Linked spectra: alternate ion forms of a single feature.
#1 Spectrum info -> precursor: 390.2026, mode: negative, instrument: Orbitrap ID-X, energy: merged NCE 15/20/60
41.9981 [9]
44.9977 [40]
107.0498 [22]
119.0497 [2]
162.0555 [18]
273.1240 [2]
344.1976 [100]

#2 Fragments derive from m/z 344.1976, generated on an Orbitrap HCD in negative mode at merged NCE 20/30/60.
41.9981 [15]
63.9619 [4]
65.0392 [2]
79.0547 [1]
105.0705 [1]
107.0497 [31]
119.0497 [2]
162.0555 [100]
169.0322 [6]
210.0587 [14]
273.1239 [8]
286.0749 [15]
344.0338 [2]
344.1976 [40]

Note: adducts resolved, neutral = 345.2044 from 390.2026 as [M+HCOO]-; 345.2049 from 344.1976 as [M-H]-.
Best-fit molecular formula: C19H27N3O3
Which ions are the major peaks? from the [M+HCOO]- precursor, 344.1976 C19H26N3O3-; 162.0555 C9H8NO2-; 107.0498 C7H7O-; 41.9981 CNO-
Connectivity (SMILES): O=C(NCCc1cccc(O)c1)N1CCC(C(=O)N2CCCC2)CC1
